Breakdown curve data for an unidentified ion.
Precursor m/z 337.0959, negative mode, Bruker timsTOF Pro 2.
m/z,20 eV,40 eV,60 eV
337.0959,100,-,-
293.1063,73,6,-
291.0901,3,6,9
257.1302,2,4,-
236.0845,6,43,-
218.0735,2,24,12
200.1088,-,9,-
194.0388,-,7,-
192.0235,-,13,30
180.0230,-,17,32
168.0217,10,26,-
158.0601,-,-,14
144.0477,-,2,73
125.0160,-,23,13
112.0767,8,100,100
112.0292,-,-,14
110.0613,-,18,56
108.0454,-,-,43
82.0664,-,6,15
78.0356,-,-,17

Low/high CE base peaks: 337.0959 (C16H18ClN2O4-) / 112.0767 (C6H10NO-).
ADDUCT: [M-H]-
FRAGMENTS: 293.1063 C15H18ClN2O2-; 236.0845 C13H15ClNO-; 218.0735 C13H13ClN-; 192.0235 C10H7ClNO-; 180.0230 C9H7ClNO-; 168.0217 C8H7ClNO-; 158.0601 C10H8NO-; 144.0477 C9H6NO-
FORMULA: C16H19ClN2O4
SMILES: CNC(=O)C1CCC(C(=O)O)N(C(=O)c2cccc(Cl)c2C)C1
NAME: (2S,5S)-1-(3-chloro-2-methylbenzoyl)-5-(methylcarbamoyl)piperidine-2-carboxylic acid
